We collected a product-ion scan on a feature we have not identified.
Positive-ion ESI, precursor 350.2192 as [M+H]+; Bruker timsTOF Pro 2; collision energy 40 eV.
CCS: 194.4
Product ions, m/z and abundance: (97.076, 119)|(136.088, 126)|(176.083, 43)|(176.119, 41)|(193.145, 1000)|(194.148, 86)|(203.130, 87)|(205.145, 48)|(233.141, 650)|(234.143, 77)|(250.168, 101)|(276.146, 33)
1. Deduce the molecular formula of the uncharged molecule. C17H27N5O3
2. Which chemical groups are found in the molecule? amide, tertiary amine, aniline nitrogen, carbamate, pyridine, piperazine
3. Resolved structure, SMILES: CN1CCN(c2ccc(NC(=O)CNC(=O)OC(C)(C)C)nc2)CC1
